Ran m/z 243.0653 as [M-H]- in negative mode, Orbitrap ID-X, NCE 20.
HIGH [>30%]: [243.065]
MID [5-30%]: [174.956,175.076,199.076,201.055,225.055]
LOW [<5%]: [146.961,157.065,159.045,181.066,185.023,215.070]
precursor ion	C14H11O4-
fragments	225.055 C14H9O3-, 199.076 C13H11O2-, 181.066 C13H9O-
formula	C14H12O4
smiles	Oc1cc(O)cc(C=Cc2ccc(O)cc2O)c1
name	Oxyresveratrol
reported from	Veratrum grandiflorum, Morus alba, Milicia excelsa, Maclura pomifera and others
